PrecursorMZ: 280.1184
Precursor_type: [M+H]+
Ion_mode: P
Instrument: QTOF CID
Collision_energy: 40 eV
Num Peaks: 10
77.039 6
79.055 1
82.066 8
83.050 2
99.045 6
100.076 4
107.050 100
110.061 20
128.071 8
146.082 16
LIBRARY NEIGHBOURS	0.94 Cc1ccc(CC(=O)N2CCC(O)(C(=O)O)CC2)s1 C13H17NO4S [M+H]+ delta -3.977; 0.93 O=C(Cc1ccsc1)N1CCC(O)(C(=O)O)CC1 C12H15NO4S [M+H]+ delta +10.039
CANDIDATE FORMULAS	C14H17NO5 (+1.6 ppm), C7H14F5N5O (-2.6 ppm), C7H15ClFN9 (-4.2 ppm), C9H18ClF4N3 (-5.1 ppm); 17 CHNOPSFCl formulas within 10 ppm
FORMULA	C14H17NO5
FRAGMENTS	146.082 C6H12NO3+, 128.071 C6H10NO2+, 110.061 C6H8NO+, 107.050 C7H7O+, 82.066 C5H8N+
DIAGNOSTIC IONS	107.050 = hydroxybenzyl, 77.039 = phenyl
SMILES	O=C(Cc1ccc(O)cc1)N1CCC(O)(C(=O)O)CC1
